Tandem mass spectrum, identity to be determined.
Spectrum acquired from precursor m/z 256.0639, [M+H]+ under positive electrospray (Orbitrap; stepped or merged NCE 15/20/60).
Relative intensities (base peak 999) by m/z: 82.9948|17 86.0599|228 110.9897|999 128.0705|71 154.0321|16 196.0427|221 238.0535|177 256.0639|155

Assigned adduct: [M+H]+. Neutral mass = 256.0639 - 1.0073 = 255.0566 Da.
Formula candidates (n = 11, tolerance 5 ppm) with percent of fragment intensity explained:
C11H13NO4S +0.4 ppm, 100%
C9H7F2N5O2 -0.6 ppm, 36%
C9H15F2NOS2 +1.2 ppm, 24%
C10H11FN3O2P -2.6 ppm, 28%
C6H14ClN5O2S +3.7 ppm, 32%
Flag: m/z 110.9897 has no C9H7F2N5O2-derived formula; C11H13NO4S gives C5H3OS+.
On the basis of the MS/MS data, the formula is C11H13NO4S (+0.4 ppm; 6 rings and double bonds).
Candidate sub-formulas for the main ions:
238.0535 C11H12NO3S+, loss of water (H2O)
196.0427 C9H10NO2S+, loss of acetic acid (C2H4O2)
128.0705 C6H10NO2+, loss of C5H4O2S
110.9897 C5H3OS+, loss of C6H11NO3
86.0599 C4H8NO+, loss of C7H6O3S
Fragment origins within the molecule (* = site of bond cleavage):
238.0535 *C(=O)CC1COCCN1C(=O)c1cccs1
196.0427 *C1COCCN1C(=O)c1cccs1
110.9897 *C(=O)c1cccs1
86.0599 *C1COCCN1*
Structure: C(=O)(c1cccs1)N1CCOCC1CC(=O)O (C11H13NO4S).
Any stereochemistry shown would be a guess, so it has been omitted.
